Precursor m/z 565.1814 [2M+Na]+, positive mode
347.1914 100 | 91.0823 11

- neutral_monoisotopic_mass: 271.0957
- Identify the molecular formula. C14H13N3O3
- Which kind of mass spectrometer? Bruker timsTOF Pro 2
- CE: 40 eV
- CCS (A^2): 227.9
